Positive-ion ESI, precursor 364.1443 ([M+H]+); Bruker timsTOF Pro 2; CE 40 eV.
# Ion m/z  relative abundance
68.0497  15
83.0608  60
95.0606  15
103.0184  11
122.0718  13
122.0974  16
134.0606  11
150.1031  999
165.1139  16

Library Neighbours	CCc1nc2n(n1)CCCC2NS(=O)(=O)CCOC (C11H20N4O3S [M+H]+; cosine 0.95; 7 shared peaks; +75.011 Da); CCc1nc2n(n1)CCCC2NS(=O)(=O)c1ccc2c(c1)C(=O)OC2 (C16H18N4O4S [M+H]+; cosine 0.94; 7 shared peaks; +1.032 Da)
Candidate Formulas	C16H18F5N3O (+0.1 ppm), C11H24F2N3O6P (-0.2 ppm), C16H21N5O3S (+1.4 ppm), C13H25ClF3N3OS (+3.1 ppm), C11H27FN3O5PS (-6.3 ppm); 84 CHNOPSFCl formulas within 10 ppm
Formula	C16H21N5O3S
Fragments	150.1031 C8H12N3+
Smiles	CCc1nc2n(n1)CCCC2NS(=O)(=O)c1ccc(C(=O)NC)cc1
